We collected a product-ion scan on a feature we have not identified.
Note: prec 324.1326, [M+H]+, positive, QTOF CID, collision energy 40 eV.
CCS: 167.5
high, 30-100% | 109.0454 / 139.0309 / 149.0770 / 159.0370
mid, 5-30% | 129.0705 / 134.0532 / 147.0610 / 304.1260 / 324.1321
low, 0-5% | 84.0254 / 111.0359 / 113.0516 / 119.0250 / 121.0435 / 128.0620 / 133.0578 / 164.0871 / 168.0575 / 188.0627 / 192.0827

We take [M+H]+, so the intact neutral weighs 324.1326 - 1.0073 = 323.1253 Da.
formula_candidates=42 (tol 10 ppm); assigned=C16H16F3N3O; error=+2.4 ppm; rdbe=9
Going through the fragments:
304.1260 C16H16F2N3O+, loss of hydrogen fluoride (FH)
164.0871 C10H11FN+, loss of C6H6F2N2O
159.0370 C6H5F2N2O+, loss of C10H12FN
147.0610 C10H8F+, loss of C6H9F2N3O
139.0309 C6H4FN2O+, loss of C10H13F2N
133.0578 C5H7F2N2+, loss of C11H10FNO
121.0435 C8H6F+, loss of C8H11F2N3O
Annotated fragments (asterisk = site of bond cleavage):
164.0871 *N1CCCC1c1cccc(F)c1
159.0370 *C(=O)c1ccnn1CC(F)F
147.0610 *CCCC(*)c1cccc(F)c1
133.0578 *c1ccnn1CC(F)F
All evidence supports C16H16F3N3O with the connectivity O=C(c1ccnn1CC(F)F)N1CCCC1c1cccc(F)c1.
